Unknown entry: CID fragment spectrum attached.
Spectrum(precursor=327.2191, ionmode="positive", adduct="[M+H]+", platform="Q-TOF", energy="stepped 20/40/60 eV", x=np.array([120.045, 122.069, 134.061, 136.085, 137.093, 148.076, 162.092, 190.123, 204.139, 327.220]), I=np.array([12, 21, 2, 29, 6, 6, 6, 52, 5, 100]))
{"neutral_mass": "326.2107", "precursor_ion": "C19H27N4O+", "fragments": "137.093 C7H11N3+, 136.085 C7H10N3+, 122.069 C6H8N3+", "formula": "C19H26N4O", "rdbe": "9", "groups": "aniline nitrogen; benzene ring; piperidine", "name": "1-{2-[(4-cyclopropyl-5-methyl-4H-1,2,4-triazol-3-yl)methoxy]phenyl}-3-methylpiperidine", "smiles": "Cc1nnc(COc2ccccc2N2CCCC(C)C2)n1C1CC1"}
